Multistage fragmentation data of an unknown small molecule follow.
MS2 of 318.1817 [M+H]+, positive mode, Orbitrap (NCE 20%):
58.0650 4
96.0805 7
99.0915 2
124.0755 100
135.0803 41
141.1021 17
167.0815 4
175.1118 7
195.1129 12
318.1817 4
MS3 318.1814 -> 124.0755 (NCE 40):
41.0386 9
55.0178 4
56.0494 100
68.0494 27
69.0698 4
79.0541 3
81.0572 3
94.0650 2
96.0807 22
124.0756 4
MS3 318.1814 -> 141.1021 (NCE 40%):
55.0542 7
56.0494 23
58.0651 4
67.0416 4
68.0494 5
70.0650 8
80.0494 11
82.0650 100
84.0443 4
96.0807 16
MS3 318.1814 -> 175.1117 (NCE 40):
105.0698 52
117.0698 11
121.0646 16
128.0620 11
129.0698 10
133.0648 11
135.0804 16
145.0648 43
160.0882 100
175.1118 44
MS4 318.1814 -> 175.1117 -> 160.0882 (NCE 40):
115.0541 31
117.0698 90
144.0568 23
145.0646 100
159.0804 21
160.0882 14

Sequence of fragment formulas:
C17H24N3O3+ -(C10H14N2O2)-> C7H10NO+
C17H24N3O3+ -(C10H11NO2)-> C7H13N2O+
{"formula": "C17H23N3O3", "smiles": "C1(NC(=O)NCc2cc(C)cc(OC)c2)CC(=O)N(C2CC2)C1"}
